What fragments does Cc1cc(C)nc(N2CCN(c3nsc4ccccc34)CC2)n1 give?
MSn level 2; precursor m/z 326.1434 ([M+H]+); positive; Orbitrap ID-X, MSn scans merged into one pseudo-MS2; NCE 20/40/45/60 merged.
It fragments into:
strong (>30%): 150.1024 [C8H12N3+] 177.0480 [C9H9N2S+] 326.1432 [C17H20N5S+]
medium (5-30%): 66.0337 [C4H4N+] 67.0289 109.0105 125.0707 134.0057 [C7H4NS+] 136.0214 [C7H6NS+]
weak (<5%): 42.0338 [C2H4N+] 80.0493 82.0649 107.0602 [C6H7N2+] 108.0805 109.0758 [C6H9N2+] 123.0914 135.0135 [C7H5NS+] 150.0370 152.0162 176.1182 [C10H14N3+]
